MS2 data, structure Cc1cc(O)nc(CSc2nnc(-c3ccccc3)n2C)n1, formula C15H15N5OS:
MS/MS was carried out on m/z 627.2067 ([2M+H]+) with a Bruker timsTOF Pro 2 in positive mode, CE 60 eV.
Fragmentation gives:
- >30%: 155.028 [C6H7N2OS+], 160.087 [C9H10N3+], 314.108 [C15H16N5OS+]
- 5-30%: 172.088
